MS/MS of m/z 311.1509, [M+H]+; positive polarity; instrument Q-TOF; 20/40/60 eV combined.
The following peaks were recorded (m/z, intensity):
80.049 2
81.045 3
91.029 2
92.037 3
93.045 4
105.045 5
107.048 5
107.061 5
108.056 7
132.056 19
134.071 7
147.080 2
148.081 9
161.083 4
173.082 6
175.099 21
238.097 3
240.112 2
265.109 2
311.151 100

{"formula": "C17H18N4O2", "name": "3-(4-{2-methyl-7H-pyrrolo[2,3-d]pyrimidin-4-yl}morpholin-2-yl)phenol", "smiles": "Cc1nc(N2CCOC(c3cccc(O)c3)C2)c2cc[nH]c2n1"}
